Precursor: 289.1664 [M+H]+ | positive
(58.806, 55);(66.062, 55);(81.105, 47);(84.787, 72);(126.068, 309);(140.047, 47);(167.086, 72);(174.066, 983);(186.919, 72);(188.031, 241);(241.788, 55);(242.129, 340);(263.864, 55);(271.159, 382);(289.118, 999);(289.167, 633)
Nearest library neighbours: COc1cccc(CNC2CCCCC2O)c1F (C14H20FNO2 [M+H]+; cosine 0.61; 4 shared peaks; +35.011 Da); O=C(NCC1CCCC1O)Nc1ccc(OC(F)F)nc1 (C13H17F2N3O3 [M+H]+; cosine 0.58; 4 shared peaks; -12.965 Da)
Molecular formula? C15H20N4O2
Precursor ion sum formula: C15H21N4O2+
Resolved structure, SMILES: CCn1nnc2cc(C(=O)N(C)C3CCCC3O)ccc21
MS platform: Bruker timsTOF Pro 2
Which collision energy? 20 eV
CCS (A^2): 244.6
